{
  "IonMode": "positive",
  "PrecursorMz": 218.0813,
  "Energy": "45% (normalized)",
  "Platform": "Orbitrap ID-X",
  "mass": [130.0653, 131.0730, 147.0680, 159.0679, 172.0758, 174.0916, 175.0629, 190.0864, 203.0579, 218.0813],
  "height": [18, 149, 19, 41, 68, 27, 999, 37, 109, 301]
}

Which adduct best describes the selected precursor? [M+H]+. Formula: C12H11NO3. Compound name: 6-methoxy-2-methylquinoline-4-carboxylic acid. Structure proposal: COc1ccc2nc(C)cc(C(=O)O)c2c1.
